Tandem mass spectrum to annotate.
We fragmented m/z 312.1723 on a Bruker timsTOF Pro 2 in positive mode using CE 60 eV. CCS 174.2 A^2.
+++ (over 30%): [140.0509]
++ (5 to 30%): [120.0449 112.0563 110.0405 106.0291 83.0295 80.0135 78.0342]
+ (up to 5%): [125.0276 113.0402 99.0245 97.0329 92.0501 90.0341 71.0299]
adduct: [M+H]+
formula: C15H22FN3O3
smiles: CCC1CN(C(=O)NCc2nccc(OC)c2F)CCCO1
